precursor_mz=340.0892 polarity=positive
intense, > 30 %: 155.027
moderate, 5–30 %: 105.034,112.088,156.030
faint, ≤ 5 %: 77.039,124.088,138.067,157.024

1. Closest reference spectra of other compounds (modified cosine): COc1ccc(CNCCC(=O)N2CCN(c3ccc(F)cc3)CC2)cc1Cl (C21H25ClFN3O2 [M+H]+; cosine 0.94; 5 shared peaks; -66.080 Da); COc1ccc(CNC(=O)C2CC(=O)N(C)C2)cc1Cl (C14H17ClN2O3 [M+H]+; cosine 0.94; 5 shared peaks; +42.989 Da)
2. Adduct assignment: [M+H]+
3. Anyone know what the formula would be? C15H18ClN3O2S
4. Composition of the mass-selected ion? C15H19ClN3O2S+
5. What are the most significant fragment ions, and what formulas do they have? 155.027 C6H7N2OS+, 112.088 C5H10N3+, 105.034 C7H5O+
6. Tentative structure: c1(C)cc(NC(=O)CSCc2ccc(OC)c(Cl)c2)n(C)n1
7. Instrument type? Bruker timsTOF Pro 2
8. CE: 40 eV
